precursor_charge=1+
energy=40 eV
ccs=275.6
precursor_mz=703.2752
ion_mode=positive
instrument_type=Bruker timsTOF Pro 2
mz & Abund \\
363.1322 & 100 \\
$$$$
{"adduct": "[2M+Na]+", "formula": "C19H20N2O4", "precursor_ion": "C38H40N4NaO8+", "fragments": "363.1322 C19H20N2NaO4+"}
